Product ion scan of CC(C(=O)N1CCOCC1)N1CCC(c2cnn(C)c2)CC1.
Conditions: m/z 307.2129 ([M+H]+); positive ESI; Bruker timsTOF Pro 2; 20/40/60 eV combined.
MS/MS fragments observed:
strong (>30%): 192.150 307.213
medium (5-30%): 84.081 107.061 135.092
weak (<5%): 95.060
